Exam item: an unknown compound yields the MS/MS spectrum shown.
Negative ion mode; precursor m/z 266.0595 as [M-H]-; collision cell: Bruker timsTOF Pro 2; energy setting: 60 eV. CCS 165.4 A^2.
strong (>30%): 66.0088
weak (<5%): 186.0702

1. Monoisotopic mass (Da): 267.0678
2. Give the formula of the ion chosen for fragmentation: C11H12N3O3S-
3. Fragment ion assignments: 66.0088 C2N3-
4. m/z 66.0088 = C2N3-
5. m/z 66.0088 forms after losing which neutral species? C9H12O3S
6. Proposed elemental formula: C11H13N3O3S
7. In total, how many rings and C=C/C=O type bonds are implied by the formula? 7
8. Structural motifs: sulfone, methoxy, benzene ring
9. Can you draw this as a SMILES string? COc1cccc(CS(=O)(=O)c2nnc(C)[nH]2)c1
